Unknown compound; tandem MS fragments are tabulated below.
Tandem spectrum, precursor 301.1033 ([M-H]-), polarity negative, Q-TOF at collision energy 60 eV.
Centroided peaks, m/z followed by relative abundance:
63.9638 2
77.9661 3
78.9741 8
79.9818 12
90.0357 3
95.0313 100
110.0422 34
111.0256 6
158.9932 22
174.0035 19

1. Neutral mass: 302.1100
2. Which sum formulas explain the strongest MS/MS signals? 174.0035 C6H5FNO2S-; 158.9932 C6H4FO2S-; 95.0313 C6H4F-
3. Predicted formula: C13H19FN2O3S
4. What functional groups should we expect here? amide, sulfonamide, benzene ring, aryl fluoride
5. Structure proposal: CNC(=O)C(CC(C)C)NS(=O)(=O)c1ccc(F)cc1
